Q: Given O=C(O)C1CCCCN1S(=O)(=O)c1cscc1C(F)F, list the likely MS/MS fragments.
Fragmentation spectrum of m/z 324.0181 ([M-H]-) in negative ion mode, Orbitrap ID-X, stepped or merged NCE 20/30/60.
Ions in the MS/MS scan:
S, > 30 %: m/z 196.9533 132.9919 [C5H3F2S-] 112.9859 [C5H2FS-] 324.0165 [C11H12F2NO4S2-] 92.9797 [C5HS-]
W, ≤ 5 %: m/z 49.0078 [C4H-] 108.9746
